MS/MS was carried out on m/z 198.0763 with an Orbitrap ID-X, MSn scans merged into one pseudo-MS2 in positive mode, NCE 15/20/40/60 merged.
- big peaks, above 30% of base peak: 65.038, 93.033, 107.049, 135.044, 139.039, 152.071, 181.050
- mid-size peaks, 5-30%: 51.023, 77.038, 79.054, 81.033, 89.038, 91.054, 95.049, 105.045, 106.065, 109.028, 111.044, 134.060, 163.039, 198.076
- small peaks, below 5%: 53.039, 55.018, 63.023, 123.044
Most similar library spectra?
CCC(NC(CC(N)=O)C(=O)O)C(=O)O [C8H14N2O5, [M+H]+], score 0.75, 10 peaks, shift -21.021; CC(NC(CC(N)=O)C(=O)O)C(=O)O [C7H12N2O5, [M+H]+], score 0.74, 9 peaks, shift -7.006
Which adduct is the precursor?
[M+H]+
Formula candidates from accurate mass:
C9H11NO4 (+1.1 ppm), C7H13F2NOS (+2.2 ppm), C6H12FNO5 (-4.7 ppm)
Elemental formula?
C9H11NO4
Report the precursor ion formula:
C9H12NO4+
Assigned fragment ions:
181.050 C9H9O4+, 152.071 C8H10NO2+, 135.044 C8H7O2+, 107.049 C7H7O+, 93.033 C6H5O+, 79.054 C6H7+, 77.038 C6H5+, 65.038 C5H5+
What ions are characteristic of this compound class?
107.049 = hydroxybenzyl; 77.038 = phenyl
Classification:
Carboxylic acids and derivatives
Give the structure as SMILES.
OC(=O)C(N)Cc1ccc(O)c(O)c1
What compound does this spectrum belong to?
Dl-dopa
What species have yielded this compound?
Mucuna pruriens, Vicia faba and others
